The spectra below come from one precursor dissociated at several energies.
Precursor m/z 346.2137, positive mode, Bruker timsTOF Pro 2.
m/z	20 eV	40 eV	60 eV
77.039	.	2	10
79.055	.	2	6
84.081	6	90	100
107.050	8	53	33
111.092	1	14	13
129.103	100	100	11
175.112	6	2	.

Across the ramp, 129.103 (C6H13N2O+) is the base peak at the low end and 84.081 (C5H10N+) at the high end.
In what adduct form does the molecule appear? [M+H]+. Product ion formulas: 129.103 C6H13N2O+; 111.092 C6H11N2+; 107.050 C7H7O+; 84.081 C5H10N+. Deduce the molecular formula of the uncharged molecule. C19H27N3O3. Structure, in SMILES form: C1CNC(=O)C(NC(=O)NCc2ccccc2OC2CCCC2)C1C.
